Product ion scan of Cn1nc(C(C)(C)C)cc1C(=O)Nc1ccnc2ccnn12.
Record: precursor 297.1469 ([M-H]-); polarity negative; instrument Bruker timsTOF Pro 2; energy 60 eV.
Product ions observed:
# tall [>30%]
281.1146 [C14H13N6O-]	189.0782	76.0195
# medium [5-30%]
159.0316 [C7H3N4O-]	134.0363	133.0521 [C6H5N4-]	121.0777 [C7H9N2-]	116.0248 [C6H2N3-]	104.0377	103.0303 [C6H3N2-]	92.0257 [C4H2N3-]	89.0144 [C5HN2-]
